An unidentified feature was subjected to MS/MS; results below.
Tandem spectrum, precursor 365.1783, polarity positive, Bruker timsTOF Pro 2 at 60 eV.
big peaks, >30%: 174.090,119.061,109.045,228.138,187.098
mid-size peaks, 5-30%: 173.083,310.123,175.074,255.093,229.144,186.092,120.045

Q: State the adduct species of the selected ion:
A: [M+H]+
Q: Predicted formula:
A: C21H21FN4O
Q: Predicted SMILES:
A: O=C(Cc1ccc(F)cc1)Nc1ccc(-c2nnc3n2CCCCC3)cc1
